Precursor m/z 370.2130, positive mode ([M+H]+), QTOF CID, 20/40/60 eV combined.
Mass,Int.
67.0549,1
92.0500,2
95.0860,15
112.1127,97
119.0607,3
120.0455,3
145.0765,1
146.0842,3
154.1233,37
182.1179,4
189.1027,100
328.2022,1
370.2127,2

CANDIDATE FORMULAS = C21H27N3O3 (+1.3 ppm), C21H27F4N (-6.1 ppm), C17H31N5S2 (+9.8 ppm); 46 CHNOPSFCl formulas within 10 ppm
FORMULA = C21H27N3O3
SMILES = CC(=O)NC1(C(=O)Nc2cccc(-c3nc(C)c(C)o3)c2)CCC(C)CC1
NAME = N-[3-(4,5-dimethyl-1,3-oxazol-2-yl)phenyl]-1-acetamido-4-methylcyclohexane-1-carboxamide
